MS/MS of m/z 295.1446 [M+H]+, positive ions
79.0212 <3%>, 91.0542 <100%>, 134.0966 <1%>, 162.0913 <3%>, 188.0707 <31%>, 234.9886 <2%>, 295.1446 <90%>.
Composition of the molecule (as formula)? C18H18N2O2
Can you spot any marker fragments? 91.0542 = benzyl/tropylium
What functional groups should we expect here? amide; lactam; benzene ring
Top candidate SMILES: c1c(C(=O)NCc2ccccc2)ccc2c1NC(=O)C2(C)C
Which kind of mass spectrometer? Orbitrap ID-X
Energy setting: 20% (normalized)
